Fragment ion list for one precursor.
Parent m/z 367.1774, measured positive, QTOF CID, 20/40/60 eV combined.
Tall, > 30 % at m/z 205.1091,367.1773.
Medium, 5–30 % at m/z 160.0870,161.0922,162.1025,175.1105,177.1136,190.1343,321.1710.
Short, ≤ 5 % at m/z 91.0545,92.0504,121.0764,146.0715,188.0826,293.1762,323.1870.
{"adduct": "[M+H]+", "formula": "C20H22N4O3", "smiles": "CCC(NC(=O)c1cc(C)nc2c1c(C)nn2C)(C(=O)O)c1ccccc1"}
